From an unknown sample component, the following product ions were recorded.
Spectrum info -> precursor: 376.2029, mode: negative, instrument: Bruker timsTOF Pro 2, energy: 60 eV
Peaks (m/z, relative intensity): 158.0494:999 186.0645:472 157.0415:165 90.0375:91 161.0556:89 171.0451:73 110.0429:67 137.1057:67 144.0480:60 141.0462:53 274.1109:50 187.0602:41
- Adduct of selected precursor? [M-H]-
- Write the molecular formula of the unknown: C23H27N3O2
- Annotated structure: CCC(C)N(CCc1ccc2c(c1)CCO2)Cc1nc2ccccc2c(=O)[nH]1
- Common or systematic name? 2-{[(butan-2-yl)[2-(2,3-dihydro-1-benzofuran-5-yl)ethyl]amino]methyl}-3,4-dihydroquinazolin-4-one
